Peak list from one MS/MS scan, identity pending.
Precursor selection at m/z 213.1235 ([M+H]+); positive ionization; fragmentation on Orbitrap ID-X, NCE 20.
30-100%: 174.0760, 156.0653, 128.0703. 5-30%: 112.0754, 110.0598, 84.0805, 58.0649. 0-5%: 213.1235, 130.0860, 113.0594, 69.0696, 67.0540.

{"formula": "C10H16N2O3", "groups": "carboxylic acid, urea, piperidine", "smiles": "N1(C(=O)NC2CC2)CCC(C(=O)O)CC1"}
